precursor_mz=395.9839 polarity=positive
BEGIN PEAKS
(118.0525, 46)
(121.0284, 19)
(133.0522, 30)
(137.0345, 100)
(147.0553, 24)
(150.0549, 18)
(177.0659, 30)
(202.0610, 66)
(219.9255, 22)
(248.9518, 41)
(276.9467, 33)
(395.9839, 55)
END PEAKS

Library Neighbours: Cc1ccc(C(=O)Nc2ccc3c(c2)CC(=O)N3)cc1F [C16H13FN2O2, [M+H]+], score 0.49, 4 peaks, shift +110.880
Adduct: [M+H]+
Formula: C14H10IN3O3
Fragments: 276.9467 C7H6IN2O2+, 248.9518 C6H6IN2O+, 202.0610 C10H8N3O2+, 177.0659 C9H9N2O2+, 137.0345 C6H5N2O2+
Smiles: N(=Cc1ccc(I)o1)NC(=O)COc1ccccc1C#N
Instrument: Orbitrap ID-X
Collision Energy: 20% (normalized)
